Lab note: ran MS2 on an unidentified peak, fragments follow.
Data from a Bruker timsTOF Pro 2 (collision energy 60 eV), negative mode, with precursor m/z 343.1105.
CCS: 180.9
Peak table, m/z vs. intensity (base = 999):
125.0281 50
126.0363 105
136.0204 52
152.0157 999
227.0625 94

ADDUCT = [M-H]-
FORMULA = C18H17FN2O4
SMILES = Fc1ccc(OCC2CC2)c(NC(=O)c2cc(C(=O)O)cnc2C)c1
